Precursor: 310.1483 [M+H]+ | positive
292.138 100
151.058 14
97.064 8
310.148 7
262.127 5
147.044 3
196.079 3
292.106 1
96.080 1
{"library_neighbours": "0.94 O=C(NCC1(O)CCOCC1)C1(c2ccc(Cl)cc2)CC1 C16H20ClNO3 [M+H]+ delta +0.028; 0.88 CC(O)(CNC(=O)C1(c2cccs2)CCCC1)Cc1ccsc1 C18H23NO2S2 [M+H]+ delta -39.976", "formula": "C16H23NO3S", "fragments": "292.138 C16H22NO2S+; 262.127 C15H20NOS+; 151.058 C9H11S+; 97.064 C6H9O+", "neutral_losses": "H2O (water) to 292.138", "rdbe": "6", "smiles": "O=C(NCC1(O)CCOCC1)C1(c2cccs2)CCCC1", "instrument": "Orbitrap ID-X", "collision_energy": "NCE 15"}
